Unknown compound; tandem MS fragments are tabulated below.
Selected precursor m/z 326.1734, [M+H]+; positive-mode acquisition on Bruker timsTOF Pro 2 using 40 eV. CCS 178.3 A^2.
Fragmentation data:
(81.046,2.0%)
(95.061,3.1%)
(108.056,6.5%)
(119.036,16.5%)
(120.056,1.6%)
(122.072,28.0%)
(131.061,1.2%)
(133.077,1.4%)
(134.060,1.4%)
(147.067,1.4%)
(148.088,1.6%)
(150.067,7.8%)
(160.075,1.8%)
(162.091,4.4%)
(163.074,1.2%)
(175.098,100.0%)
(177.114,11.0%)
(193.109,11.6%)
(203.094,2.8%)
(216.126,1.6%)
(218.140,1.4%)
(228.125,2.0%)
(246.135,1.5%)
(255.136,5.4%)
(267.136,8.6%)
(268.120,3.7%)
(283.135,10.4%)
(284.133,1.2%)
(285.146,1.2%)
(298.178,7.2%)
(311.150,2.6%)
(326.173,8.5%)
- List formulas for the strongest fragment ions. 177.114 C9H13N4+, 175.098 C9H11N4+, 150.067 C7H8N3O+, 122.072 C6H8N3+, 119.036 C5H3N4+
- Determine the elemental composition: C16H19N7O
- DBE: 11
- Substructure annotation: amide, pyrimidine
- Molecular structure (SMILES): CN(Cc1ncccn1)C(=O)c1cc(C(C)(C)C)n2ncnc2n1
